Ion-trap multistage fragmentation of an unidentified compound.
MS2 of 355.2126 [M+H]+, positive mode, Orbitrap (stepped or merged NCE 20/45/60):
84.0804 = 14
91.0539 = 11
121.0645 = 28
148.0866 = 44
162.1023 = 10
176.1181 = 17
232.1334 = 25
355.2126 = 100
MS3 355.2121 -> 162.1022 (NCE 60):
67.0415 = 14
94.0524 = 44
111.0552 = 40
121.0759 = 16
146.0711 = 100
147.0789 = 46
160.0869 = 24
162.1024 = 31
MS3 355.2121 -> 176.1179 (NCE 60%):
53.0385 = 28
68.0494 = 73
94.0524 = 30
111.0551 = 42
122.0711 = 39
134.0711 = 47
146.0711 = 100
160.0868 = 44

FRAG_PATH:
C20H27N4O2+ -(C11H15NO2)-> C9H12N3+
C20H27N4O2+ -(C10H13NO2)-> C10H14N3+
Formula	C20H26N4O2
Smiles	Cc1cnc(N(C)C2CCCN(C(=O)COc3ccccc3C)C2)nc1
